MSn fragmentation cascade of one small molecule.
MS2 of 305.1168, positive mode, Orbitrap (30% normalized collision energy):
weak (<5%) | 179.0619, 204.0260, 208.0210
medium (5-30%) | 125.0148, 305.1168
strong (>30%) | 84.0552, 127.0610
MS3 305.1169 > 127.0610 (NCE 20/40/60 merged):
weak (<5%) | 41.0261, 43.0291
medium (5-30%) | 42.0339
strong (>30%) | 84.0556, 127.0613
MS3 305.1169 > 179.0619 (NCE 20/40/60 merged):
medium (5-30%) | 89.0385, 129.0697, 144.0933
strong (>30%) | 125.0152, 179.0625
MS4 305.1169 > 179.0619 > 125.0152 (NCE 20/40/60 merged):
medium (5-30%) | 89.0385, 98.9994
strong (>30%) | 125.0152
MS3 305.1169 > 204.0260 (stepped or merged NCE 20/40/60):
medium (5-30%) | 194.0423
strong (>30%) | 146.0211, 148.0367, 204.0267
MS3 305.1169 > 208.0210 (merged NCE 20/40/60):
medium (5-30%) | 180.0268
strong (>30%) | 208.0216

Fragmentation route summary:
C15H18ClN4O+ -(C11H11Cl)-> C4H7N4O+
C15H18ClN4O+ -(C4H6N4O)-> C11H12Cl+ -(C4H6)-> C7H6Cl+
1. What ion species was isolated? [M+H]+
2. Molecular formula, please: C15H17ClN4O
3. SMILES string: Cn1nncc1C(=O)NC(c1ccc(Cl)cc1)C1CCC1
